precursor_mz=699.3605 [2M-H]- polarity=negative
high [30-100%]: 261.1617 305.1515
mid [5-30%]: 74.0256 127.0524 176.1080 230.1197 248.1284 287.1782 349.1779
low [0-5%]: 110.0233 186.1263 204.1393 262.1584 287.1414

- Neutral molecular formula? C18H26N2O5
- Formula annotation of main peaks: 305.1515 C16H21N2O4-, 261.1617 C15H21N2O2-, 176.1080 C11H14NO-
- Indicative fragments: 74.0256 = glycinate
- Which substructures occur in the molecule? carboxylic acid, amide, alcohol, benzene ring
- Molecular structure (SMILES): CC(NC(=O)c1ccc(C(C)(C)C)cc1)C(=O)NC(C(=O)O)C(C)O
- MS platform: Bruker timsTOF Pro 2
- Collision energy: 60 eV
- CCS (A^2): 258.6
